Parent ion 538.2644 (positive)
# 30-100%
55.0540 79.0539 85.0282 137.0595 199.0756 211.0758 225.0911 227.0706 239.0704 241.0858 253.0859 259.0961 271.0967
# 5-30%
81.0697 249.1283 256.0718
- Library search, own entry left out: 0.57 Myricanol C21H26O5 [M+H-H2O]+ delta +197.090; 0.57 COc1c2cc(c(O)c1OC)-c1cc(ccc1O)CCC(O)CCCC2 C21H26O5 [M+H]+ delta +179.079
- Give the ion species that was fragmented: [M+NH4]+
- Elemental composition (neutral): C27H36O10
- MS2 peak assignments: 85.0282 C4H5O2+
- What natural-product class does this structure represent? Shikimates and Phenylpropanoids > Diarylheptanoids > Biaryl type diarylheptanoids
- What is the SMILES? COc1c2cc(c(OC3OC(CO)C(O)C(O)C3O)c1OC)CCCCC(O)CCc1ccc(O)c-2c1
- So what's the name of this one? Myricanol-15-glucoside
- In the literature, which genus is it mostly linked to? Morella
- Which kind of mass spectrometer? Orbitrap ID-X
- Collision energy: NCE 60
